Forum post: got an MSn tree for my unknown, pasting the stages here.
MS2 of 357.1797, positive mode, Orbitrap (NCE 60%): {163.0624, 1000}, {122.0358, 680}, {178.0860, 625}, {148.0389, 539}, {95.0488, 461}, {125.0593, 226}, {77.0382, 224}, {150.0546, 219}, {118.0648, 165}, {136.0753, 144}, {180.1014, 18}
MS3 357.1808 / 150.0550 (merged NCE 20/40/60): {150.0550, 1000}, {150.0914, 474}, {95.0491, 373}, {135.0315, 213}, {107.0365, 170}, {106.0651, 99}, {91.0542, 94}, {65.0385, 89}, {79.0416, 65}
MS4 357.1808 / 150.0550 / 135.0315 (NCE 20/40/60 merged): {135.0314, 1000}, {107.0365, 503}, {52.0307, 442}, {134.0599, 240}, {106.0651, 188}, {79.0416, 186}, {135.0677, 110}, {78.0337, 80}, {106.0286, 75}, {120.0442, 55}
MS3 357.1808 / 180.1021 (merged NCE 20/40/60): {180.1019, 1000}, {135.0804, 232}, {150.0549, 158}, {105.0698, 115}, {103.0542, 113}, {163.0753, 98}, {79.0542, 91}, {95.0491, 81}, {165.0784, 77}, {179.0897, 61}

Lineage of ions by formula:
C20H25N2O4+, minus C10H11NO2 gives C10H14NO2+
1. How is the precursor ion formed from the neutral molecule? [M+H]+
2. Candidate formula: C20H24N2O4
3. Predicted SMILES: O(C)c1cc(OC)ccc1C(C)=NN=C(C)c1ccc(OC)cc1OC
